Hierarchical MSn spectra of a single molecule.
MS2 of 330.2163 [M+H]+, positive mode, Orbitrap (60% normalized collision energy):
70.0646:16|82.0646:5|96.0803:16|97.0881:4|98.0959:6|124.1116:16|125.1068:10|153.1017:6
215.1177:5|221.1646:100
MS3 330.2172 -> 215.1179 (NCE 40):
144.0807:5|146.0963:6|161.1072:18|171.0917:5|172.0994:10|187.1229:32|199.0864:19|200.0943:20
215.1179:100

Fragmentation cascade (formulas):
C19H28N3O2+ -(C6H13NO)-> C13H15N2O+
Suggest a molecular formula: C19H27N3O2
Suggested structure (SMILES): Cc1cc(OCC2CCN(C3CCN(C4CC4)C3=O)CC2)ccn1
